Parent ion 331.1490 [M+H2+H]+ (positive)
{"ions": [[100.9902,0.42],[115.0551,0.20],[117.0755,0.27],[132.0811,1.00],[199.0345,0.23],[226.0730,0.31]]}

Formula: C18H20N2O2S
Peak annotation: 132.0811 C9H10N+, 115.0551 C9H7+
Proper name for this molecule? 2-[(2-phenylazetidin-1-yl)sulfonyl]-1,2,3,4-tetrahydroisoquinoline
Enter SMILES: O=S(=O)(N1CCc2ccccc2C1)N1CCC1c1ccccc1
Instrument: Bruker timsTOF Pro 2
Collision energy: stepped 20/40/60 eV
CCS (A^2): 165.7
